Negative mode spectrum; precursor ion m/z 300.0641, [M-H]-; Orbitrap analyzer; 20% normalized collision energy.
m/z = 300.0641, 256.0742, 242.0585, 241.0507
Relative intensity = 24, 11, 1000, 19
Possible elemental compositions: C13H16ClNO5 (-1.1 ppm), C9H12ClF4N5 (-1.2 ppm), C11H12FN3O6 (+1.2 ppm), C12H8FN7O2 (-3.2 ppm); 25 CHNOPSFCl formulas within 5 ppm. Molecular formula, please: C13H16ClNO5. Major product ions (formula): 242.0585 C11H13ClNO3-. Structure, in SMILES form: COC(C)(C)C(=O)Nc1ccc(OCC(=O)O)c(Cl)c1.
